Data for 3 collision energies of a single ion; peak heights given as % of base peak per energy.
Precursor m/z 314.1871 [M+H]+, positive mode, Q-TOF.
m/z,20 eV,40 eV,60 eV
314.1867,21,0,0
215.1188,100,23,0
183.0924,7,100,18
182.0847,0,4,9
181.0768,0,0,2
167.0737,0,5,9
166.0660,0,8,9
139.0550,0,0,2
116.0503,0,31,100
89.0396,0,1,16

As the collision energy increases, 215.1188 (C13H15N2O+) gives way to 116.0503 (C8H6N+) as the dominant ion.
Question: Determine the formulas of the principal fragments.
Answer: 215.1188 C13H15N2O+; 183.0924 C12H11N2+; 116.0503 C8H6N+; 89.0396 C7H5+
Question: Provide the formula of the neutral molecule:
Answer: C18H23N3O2
Question: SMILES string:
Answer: C1C(OC)CN(Cc2ccccc2C#N)C1C(=O)N1CCCC1
